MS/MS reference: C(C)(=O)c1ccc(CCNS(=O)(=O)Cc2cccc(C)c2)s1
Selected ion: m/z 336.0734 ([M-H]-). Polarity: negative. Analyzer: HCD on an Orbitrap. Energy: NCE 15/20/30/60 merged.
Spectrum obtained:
m/z (Th)	139.0215	123.9981	336.0733	97.0111	96.0032
abundance	1.00	0.14	0.07	0.07	0.05
annotation	C7H7OS-	C6H4OS-	-	C5H5S-	C5H4S-
